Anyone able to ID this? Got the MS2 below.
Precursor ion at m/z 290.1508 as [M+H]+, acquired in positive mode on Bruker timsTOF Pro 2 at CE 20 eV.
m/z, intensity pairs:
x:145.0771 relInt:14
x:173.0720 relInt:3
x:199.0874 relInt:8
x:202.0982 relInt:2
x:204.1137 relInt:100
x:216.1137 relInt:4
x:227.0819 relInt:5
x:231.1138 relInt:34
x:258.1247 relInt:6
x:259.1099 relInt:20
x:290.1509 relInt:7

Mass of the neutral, [M+H]+ basis: 290.1508 - 1.0073 = 289.1435 Da
A 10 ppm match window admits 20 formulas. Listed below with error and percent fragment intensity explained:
C15H19N3O3 +3.1 ppm, 97%
C11H23F3NO2P +5.8 ppm, 83%
C10H20ClN7O +6.0 ppm, 79%
C9H20N7O2P +6.6 ppm, 83%
C8H16FN9O2 +8.4 ppm, 87%
The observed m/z 259.1099 matches C14H15N2O3+, which is contained in C15H19N3O3 and absent from C8H16FN9O2.
Scoring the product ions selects C15H19N3O3 (mass error +3.1 ppm, RDBE 8).
Proposed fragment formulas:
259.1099 C14H15N2O3+, loss of methylamine (CH5N)
231.1138 C13H15N2O2+, loss of C2H5NO
204.1137 C11H14N3O+, loss of C4H6O2
199.0874 C12H11N2O+, loss of C3H9NO2
145.0771 C9H9N2+, loss of C6H11NO3
Substructure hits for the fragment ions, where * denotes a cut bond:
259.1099 *C(=O)Cn1ccc2ccc(NC(=O)CCOC)cc21
231.1138 *Cn1ccc2ccc(NC(=O)CCOC)cc21
204.1137 *Nc1ccc2ccn(CC(=O)NC)c2c1
199.0874 *CCC(=O)Nc1ccc2ccn(C*)c2c1
Final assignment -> 3-methoxy-N-{1-[(methylcarbamoyl)methyl]-1H-indol-6-yl}propanamide, C15H19N3O3, CNC(=O)Cn1ccc2ccc(NC(=O)CCOC)cc21
